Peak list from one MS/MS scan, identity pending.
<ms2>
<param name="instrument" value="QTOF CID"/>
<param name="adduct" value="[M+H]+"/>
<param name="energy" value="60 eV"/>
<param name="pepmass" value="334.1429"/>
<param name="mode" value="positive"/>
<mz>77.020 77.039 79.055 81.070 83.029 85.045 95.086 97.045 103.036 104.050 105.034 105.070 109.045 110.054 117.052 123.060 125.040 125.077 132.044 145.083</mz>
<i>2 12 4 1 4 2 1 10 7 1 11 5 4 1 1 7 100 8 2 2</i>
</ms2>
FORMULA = C16H19F4NO2
SMILES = FC(F)(F)C1CCCC(CNC(=O)Cc2ccc(O)c(F)c2)C1
